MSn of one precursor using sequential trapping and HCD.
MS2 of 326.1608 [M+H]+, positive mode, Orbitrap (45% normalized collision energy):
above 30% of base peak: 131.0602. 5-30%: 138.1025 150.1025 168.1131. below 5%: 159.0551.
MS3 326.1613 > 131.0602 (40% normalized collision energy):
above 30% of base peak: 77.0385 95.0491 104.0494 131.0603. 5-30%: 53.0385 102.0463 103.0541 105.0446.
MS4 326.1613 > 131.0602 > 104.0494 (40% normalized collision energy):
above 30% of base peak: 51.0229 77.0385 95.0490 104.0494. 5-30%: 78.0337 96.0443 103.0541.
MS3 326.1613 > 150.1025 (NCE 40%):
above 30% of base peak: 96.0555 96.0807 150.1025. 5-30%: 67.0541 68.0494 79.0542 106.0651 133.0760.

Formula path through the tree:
C17H20N5O2+ -(C9H13N3O2)-> C8H7N2+ -(CHN)-> C7H6N+
C17H20N5O2+ -(C9H8N2O2)-> C8H12N3+
{"formula": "C17H19N5O2", "smiles": "O=C(Cc1ccc2cn[nH]c2c1)Nc1cc(C2CCOCC2)[nH]n1"}
